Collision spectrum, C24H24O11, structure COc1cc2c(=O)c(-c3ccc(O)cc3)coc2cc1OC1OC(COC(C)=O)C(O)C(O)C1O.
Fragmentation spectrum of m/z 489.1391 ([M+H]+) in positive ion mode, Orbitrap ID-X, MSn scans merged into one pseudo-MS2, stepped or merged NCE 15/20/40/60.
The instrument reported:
(118.0413 16),(168.0570 11),(169.0648 10),(197.0598 11),(229.0861 18),(242.0575 27) C14H10O4+,(270.0524 39) C15H10O5+,(285.0759 100) C16H13O5+
